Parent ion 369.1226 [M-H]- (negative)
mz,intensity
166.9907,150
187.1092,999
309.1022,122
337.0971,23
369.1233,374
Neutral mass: 370.1295
Possible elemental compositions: C23H21ClF2 (-0.3 ppm), C17H23ClN2O5 (+0.9 ppm), C11H24ClN6O4P (+3.7 ppm), C18H24ClFN2OS (+4.6 ppm); 109 CHNOPSFCl formulas within 10 ppm
So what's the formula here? C17H23ClN2O5
Molecular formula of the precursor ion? C17H22ClN2O5-
Identify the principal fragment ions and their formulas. 309.1022 C15H18ClN2O3-, 187.1092 C8H15N2O3-, 166.9907 C8H4ClO2-
Which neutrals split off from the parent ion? C2H4O2 (acetic acid) to 309.1022
rdbe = 7
Structure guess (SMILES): C(C(=O)O)N(C)CC1CN(C(=O)Cc2cc(Cl)ccc2OC)CCO1
Instrument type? Bruker timsTOF Pro 2
Energy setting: 20/40/60 eV combined
CCS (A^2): 181.8
